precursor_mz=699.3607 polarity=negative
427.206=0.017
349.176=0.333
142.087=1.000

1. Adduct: [2M-H]-
2. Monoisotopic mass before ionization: 350.1842
3. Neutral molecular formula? C18H26N2O5
4. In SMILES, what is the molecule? COc1ccc(OC)c(CCNC(=O)N2CCC(C)C(C(=O)O)C2)c1
5. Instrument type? Bruker timsTOF Pro 2
6. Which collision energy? 40 eV
7. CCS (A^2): 267.6
